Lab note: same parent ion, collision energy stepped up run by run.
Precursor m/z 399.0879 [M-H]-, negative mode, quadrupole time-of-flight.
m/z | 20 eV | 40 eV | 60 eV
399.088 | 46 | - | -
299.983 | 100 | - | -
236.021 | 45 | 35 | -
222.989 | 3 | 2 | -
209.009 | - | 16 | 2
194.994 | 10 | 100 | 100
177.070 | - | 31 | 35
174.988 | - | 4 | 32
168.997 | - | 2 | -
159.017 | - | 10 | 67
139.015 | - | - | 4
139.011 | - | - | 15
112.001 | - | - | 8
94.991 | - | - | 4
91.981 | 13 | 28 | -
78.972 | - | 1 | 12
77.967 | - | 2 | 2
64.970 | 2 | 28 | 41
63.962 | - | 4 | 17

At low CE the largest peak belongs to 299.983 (C8H6ClF3N3O2S-); by high CE, 194.994 (C6H3ClF3N2-) is largest.
Provide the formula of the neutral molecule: C14H20ClF3N4O2S. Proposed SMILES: O=S(=O)(NCCNc1ncc(C(F)(F)F)cc1Cl)N1CCCCCC1.
